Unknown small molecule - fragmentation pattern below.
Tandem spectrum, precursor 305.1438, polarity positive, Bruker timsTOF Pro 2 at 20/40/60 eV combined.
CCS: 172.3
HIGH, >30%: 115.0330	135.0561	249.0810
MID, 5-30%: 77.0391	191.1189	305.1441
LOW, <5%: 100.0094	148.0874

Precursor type [M+H]+; M(neutral) = 305.1438 - 1.0073 = 304.1365 Da.
Mass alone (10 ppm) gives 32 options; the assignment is C15H20N4OS, error +2.4 ppm, RDBE 8.
Breaking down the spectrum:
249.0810 C11H13N4OS+, loss of butene (C4H8)
191.1189 C11H15N2O+, loss of C4H6N2S
135.0561 C7H7N2O+, loss of C8H14N2S
115.0330 C4H7N2S+, loss of C11H14N2O
Cleaved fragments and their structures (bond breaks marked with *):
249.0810 *n1nc(C(=O)N(C)c2nccs2)cc1C1CC1
191.1189 *C(=O)c1cc(C2CC2)n(C(C)(C)C)n1
135.0561 *C(=O)c1cc(C2CC2)n(*)n1
115.0330 *N(C)c1nccs1
Pretty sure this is 1-tert-butyl-5-cyclopropyl-N-methyl-N-(1,3-thiazol-2-yl)-1H-pyrazole-3-carboxamide, C15H20N4OS, SMILES C1(c2cc(C(=O)N(C)c3nccs3)nn2C(C)(C)C)CC1.
